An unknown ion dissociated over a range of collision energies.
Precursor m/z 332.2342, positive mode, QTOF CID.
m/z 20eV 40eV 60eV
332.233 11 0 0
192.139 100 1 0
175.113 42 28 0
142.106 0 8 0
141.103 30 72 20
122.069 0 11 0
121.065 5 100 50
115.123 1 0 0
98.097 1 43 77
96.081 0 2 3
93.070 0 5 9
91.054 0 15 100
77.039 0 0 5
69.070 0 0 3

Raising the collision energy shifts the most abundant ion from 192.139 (C12H18NO+) to 91.054 (C7H7+).
What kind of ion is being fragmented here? [M+H]+. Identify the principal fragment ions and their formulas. 192.139 C12H18NO+; 175.113 C12H15O+; 141.103 C7H13N2O+; 121.065 C8H9O+; 98.097 C6H12N+; 91.054 C7H7+. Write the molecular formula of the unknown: C19H29N3O2. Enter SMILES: COc1ccccc1C1(CNC(=O)NCC2CCNCC2)CCC1.
